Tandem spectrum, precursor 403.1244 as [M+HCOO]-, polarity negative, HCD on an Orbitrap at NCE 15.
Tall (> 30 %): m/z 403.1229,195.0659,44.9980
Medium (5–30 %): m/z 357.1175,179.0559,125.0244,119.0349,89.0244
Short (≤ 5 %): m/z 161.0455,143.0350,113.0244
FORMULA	C16H22O9
GROUPS	lactone; alcohol; glycoside
SMILES	C=CC1C(OC2OC(CO)C(O)C(O)C2O)OC=C2C(=O)OCCC21
NAME	Sweroside
